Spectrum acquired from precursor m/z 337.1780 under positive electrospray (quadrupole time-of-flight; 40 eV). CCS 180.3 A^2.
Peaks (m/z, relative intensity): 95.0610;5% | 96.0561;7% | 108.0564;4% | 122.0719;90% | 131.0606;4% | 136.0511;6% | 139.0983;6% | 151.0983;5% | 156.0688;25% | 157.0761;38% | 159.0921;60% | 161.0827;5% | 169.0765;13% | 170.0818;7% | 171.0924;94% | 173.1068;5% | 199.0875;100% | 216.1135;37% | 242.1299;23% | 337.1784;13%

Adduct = [M+H]+
Formula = C18H20N6O
Smiles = O=C(Cn1c(C2CC2)nc2ccccc21)NCCNc1ncccn1
